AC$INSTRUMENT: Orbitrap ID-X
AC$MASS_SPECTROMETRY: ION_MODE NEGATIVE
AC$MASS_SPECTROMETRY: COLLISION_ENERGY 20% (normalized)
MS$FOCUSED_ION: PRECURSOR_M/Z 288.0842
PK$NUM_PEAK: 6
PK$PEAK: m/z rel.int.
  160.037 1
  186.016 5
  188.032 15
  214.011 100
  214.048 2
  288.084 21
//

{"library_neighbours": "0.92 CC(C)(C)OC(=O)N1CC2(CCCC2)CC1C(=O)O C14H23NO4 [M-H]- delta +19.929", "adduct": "[M-H]-", "candidate_formulas": "C7H15F3N5O2P (-0.2 ppm), C9H21FNO4PS (+0.6 ppm), C13H14F3NO3 (-3.8 ppm), C12H20NO3PS (+4.6 ppm); 23 CHNOPSFCl formulas within 5 ppm", "formula": "C13H14F3NO3", "smiles": "CC(C)(C)OC(=O)Nc1cc(C=O)cc(C(F)(F)F)c1"}
